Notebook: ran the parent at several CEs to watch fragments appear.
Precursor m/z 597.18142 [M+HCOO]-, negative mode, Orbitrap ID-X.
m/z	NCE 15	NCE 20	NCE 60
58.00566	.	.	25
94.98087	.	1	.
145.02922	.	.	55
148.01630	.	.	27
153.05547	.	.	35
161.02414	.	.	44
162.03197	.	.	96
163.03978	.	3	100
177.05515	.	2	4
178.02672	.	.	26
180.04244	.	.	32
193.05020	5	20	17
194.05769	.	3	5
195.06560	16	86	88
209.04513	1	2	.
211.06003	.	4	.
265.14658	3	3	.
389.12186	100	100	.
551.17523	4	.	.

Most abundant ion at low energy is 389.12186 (C20H21O8-); at high energy it is 163.03978 (C9H7O3-).
FORMULA: C26H32O13
SMILES: OC1C(O)C(CO)OC(Oc2ccc(C3OCC4(O)C(c5ccc(O)c(OC)c5)OCC34O)cc2OC)C1O
NAME: Prinsepiol-4-O-Beta-D-Glucopyranoside
MAIN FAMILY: Caprifoliaceae
